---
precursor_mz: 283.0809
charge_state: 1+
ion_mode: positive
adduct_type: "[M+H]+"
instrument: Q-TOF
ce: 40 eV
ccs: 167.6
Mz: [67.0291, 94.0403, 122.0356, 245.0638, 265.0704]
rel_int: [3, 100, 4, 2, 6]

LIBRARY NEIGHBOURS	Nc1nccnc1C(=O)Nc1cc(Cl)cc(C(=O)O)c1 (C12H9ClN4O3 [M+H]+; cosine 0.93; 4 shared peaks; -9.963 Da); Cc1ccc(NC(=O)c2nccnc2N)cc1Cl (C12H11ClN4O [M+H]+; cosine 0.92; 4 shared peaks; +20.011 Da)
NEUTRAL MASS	282.0728
FORMULA	C12H9F3N4O
PRECURSOR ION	C12H10F3N4O+
NEUTRAL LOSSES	H2O (water) to 265.0704
SMILES	Nc1nccnc1C(=O)Nc1cccc(C(F)(F)F)c1
